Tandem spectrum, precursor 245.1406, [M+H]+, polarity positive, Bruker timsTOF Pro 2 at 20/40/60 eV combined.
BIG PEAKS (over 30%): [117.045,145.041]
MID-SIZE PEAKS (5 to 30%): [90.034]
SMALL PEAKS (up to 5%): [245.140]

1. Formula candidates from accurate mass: C5H18ClFN8 (+2.6 ppm), C13H16N4O (+3.7 ppm), C12H21ClN2O (-3.8 ppm), C13H24S2 (+5.7 ppm), C8H16F4N4 (+9.1 ppm); 9 CHNOPSFCl formulas within 10 ppm
2. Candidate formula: C13H16N4O
3. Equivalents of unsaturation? 8
4. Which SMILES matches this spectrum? c12cn[nH]c1ccc(C(=O)N1CCN(C)CC1)c2
